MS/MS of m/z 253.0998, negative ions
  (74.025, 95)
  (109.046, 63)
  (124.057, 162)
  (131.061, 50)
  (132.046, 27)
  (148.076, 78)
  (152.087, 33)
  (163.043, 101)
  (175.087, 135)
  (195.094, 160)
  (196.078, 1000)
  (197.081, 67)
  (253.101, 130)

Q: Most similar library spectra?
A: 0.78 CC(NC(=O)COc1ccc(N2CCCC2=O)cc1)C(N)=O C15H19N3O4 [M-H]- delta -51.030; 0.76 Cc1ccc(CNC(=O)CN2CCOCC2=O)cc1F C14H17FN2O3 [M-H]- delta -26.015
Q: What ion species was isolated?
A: [M-H]-
Q: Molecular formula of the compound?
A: C12H15FN2O3
Q: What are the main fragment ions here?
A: 196.078 C10H11FNO2-, 195.094 C10H12FN2O-, 175.087 C10H11N2O-, 148.076 C9H10NO-, 124.057 C7H7FN-, 109.046 C7H6F-, 74.025 C2H4NO2-
Q: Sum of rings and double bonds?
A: 6
Q: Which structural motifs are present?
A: amide; benzene ring; aryl fluoride
Q: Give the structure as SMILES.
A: C(=O)(COc1cc(C)ccc1F)NC(C)C(N)=O
Q: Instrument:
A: Bruker timsTOF Pro 2
Q: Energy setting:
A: stepped 20/40/60 eV
Q: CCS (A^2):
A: 160.1
